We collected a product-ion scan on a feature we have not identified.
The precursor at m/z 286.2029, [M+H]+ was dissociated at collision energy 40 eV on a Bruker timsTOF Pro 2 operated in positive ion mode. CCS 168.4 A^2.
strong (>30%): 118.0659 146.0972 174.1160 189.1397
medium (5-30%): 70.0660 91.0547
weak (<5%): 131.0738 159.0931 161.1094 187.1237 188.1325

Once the [M+H]+ adduct is accounted for, M = 286.2029 - 1.0073 = 285.1956 Da.
Candidate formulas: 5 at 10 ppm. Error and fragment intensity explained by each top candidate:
C16H23N5 +1.0 ppm, 100%
C13H24FN5O -3.0 ppm, 28%
C15H28ClN3 -5.4 ppm, 5%
C15H27NO4 +5.7 ppm, 4%
C10H25F2N5O2 -7.0 ppm, 0%
Assigned: C16H23N5; ppm error +1.0; rings + double bonds 8.
Taking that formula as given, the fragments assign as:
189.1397 C12H17N2+, loss of C4H7N3
174.1160 C11H14N2+, loss of C5H10N3
146.0972 C10H12N+, loss of C6H12N4
131.0738 C9H9N+, loss of C7H15N4
118.0659 C8H8N+, loss of C8H16N4
91.0547 C7H7+, loss of C9H17N5
70.0660 C4H8N+, loss of C12H16N4
Formula C16H23N5 - structure N1(Cc2nnc(C)n2C)CCN(c2cccc(C)c2)CC1.
